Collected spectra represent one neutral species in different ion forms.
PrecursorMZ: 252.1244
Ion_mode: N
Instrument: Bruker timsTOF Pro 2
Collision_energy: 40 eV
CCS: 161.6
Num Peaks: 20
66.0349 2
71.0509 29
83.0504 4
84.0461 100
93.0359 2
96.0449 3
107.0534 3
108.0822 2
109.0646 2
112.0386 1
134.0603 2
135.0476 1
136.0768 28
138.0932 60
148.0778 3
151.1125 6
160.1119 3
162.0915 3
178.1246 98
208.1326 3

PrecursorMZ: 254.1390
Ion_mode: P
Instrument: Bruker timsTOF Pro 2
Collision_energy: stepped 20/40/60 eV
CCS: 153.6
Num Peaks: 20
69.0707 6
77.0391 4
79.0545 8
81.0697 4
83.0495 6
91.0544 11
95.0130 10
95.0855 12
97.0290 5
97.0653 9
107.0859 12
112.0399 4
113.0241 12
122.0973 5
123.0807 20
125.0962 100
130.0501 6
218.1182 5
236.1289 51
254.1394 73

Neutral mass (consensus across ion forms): 253.1317 from 252.1244 as [M-H]-; 253.1317 from 254.1390 as [M+H]+
formula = C13H19NO4
fragments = from the [M-H]- precursor, 178.1246 C11H16NO-, 138.0932 C8H12NO-, 136.0768 C8H10NO-, 84.0461 C4H6NO-, 71.0509 C4H7O-
smiles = CC1(C)C(NC(=O)C2(C(=O)O)CC2)C2CCOC21
